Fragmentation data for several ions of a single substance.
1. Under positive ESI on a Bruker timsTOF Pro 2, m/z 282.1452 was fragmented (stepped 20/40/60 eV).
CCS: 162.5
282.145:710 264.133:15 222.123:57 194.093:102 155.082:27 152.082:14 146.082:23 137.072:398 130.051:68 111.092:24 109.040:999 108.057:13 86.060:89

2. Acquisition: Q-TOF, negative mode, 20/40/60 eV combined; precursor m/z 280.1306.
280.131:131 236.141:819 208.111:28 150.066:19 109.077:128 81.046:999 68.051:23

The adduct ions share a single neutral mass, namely 281.1379 from 282.1452 as [M+H]+; 281.1379 from 280.1306 as [M-H]-.
Give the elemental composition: C13H19N3O4
Annotate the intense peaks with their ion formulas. from the [M+H]+ precursor, 194.093 C9H12N3O2+; 137.072 C7H9N2O+; 130.051 C5H8NO3+; 109.040 C5H5N2O+; 86.060 C4H8NO+
2D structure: n1(CC)nc(C)cc1C(=O)N1CCOCC1CC(=O)O
